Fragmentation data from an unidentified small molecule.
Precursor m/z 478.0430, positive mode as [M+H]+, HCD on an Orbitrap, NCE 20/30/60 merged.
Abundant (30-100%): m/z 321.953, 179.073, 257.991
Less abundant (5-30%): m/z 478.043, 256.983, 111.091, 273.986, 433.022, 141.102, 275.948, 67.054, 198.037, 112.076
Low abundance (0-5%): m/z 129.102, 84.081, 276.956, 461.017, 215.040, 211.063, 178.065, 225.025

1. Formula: C20H20BrN3O4S
2. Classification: Organoheterocyclic compounds > Benzothiazines
3. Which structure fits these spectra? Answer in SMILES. NC(=O)C1CCN(C(=O)CN2c3ccc(Br)cc3-c3ccccc3S2(=O)=O)CC1
4. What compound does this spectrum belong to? 1-[(9-BROMO-5,5-DIOXIDO-6H-DIBENZO[C,E][1,2]THIAZIN-6-YL)ACETYL]-4-PIPERIDINECARBOXAMIDE
